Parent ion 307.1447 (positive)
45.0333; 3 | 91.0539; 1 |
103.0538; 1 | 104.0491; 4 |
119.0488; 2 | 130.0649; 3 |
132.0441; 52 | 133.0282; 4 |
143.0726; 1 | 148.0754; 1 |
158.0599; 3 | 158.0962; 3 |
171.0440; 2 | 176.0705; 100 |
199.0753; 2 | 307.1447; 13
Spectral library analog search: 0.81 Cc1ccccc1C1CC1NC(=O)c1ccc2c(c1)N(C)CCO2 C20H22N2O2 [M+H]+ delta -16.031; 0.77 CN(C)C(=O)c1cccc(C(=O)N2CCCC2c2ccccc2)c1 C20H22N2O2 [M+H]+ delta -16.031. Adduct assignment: [M+H]+. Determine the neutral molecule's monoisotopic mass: 306.1368. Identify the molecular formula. C19H18N2O2. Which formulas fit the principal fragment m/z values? 176.0705 C10H10NO2+; 132.0441 C8H6NO+; 104.0491 C7H6N+; 45.0333 C2H5O+. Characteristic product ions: 130.0649 = indolylmethyl (quinolinium). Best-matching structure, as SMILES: Cn1cc(C2c3ccccc3C(=O)N2CCO)c2ccccc21. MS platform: Orbitrap ID-X. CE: stepped or merged NCE 15/20/30/60.
